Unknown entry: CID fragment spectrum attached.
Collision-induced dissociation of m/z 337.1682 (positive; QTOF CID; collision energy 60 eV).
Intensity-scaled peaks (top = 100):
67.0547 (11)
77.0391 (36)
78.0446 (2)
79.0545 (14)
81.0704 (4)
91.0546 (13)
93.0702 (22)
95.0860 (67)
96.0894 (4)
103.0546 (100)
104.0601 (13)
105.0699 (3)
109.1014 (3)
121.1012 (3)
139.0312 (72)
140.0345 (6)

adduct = [M+H]+
neutral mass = 336.1605
precursor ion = C18H26ClN2O2+
fragments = 139.0312 C8H8Cl+; 103.0546 C8H7+; 95.0860 C7H11+; 93.0702 C7H9+; 77.0391 C6H5+
diagnostic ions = 91.0546 = benzyl/tropylium; 77.0391 = phenyl
formula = C18H25ClN2O2
rdbe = 7
smiles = O=C(NCCc1cccc(Cl)c1)NC1CCCC12CCOCC2
